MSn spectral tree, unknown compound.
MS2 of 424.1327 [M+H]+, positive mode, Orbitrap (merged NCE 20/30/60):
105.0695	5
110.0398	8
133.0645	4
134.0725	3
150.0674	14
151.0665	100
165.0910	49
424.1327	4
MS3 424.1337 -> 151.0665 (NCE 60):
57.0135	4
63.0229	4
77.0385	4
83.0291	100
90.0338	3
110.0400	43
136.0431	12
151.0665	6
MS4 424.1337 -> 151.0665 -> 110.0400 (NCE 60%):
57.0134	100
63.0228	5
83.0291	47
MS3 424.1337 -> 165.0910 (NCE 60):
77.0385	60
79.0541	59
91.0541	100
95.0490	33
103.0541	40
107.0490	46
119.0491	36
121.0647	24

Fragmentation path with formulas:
C19H23FN3O5S+ -(C11H15NO5S)-> C8H8FN2+ -(C2H3N)-> C6H5FN+
C19H23FN3O5S+ -(C9H10FN3O3S)-> C10H13O2+
1. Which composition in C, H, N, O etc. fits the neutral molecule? C19H22FN3O5S
2. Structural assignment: COc1ccc(CCNC(=O)CN2c3cc(F)ccc3N(C)S2(=O)=O)cc1OC
